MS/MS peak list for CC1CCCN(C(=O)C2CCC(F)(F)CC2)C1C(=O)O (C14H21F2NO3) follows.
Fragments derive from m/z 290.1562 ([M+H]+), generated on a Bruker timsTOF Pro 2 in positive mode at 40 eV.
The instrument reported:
M/Z;I
98.097;100
99.061;73
144.102;30
79.055;14
119.067;8
77.039;4
70.066;2
